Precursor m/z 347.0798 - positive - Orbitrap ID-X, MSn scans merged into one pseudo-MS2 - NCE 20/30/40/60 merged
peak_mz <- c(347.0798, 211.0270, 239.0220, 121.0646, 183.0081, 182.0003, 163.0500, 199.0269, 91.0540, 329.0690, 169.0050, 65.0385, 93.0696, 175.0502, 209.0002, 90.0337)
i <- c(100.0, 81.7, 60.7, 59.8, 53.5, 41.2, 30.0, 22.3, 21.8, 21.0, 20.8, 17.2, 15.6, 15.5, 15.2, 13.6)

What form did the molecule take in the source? [M+H]+
Formulas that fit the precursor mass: C13H16FN2O6P (-1.4 ppm), C17H15ClN2O4 (+1.4 ppm), C14H16ClFN2O5 (-1.9 ppm), C13H19ClF3O3P (+3.7 ppm); 52 CHNOPSFCl formulas within 5 ppm
What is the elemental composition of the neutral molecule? C17H15ClN2O4
functional_groups: amide; benzene ring; aryl chloride
Can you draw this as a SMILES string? Cc1ccc(OCC(=O)NN=Cc2cc3c(cc2Cl)OCO3)cc1
Best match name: N'-[(6-chloro-1,3-benzodioxol-5-yl)methylene]-2-(4-methylphenoxy)acetohydrazide
